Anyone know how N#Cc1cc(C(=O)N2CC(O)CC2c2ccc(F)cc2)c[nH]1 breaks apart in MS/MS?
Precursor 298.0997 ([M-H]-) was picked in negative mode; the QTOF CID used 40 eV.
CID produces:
90.0217 657 C5H2N2-, 91.0292 999 C5H3N2-, 116.0246 166 C6H2N3-, 118.0167 489 C6H2N2O-, 119.0240 246 C6H3N2O-, 130.0406 203 C7H4N3-, 146.0356 134 C7H4N3O-, 148.0516 80 C7H6N3O-, 158.0357 491 C8H4N3O-, 176.0459 546 C8H6N3O2-, 298.0996 763 C16H13FN3O2-
